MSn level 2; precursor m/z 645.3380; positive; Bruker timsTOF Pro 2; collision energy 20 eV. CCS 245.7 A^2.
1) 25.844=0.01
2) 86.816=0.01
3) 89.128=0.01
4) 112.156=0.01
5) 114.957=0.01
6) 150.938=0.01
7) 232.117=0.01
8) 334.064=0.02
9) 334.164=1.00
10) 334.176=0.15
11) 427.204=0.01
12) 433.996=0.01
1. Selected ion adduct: [2M+Na]+
2. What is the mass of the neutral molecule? 311.1746
3. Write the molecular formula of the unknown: C17H21N5O
4. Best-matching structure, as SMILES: C1(c2[nH]ccc2C(=O)N2CCCC(c3ccnc(N)n3)C2)CC1
